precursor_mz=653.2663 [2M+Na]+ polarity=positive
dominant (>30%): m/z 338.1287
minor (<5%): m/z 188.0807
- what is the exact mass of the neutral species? 315.1383
- What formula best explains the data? C17H18FN3O2
- Give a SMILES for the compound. c1c(C(=O)NC2CCOc3ccc(F)cc32)nn2c1CCCC2
- Compound: N-(6-fluoro-3,4-dihydro-2H-1-benzopyran-4-yl)-4H,5H,6H,7H-pyrazolo[1,5-a]pyridine-2-carboxamide
- MS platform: Bruker timsTOF Pro 2
- Which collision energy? 60 eV
- Collision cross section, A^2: 254.1
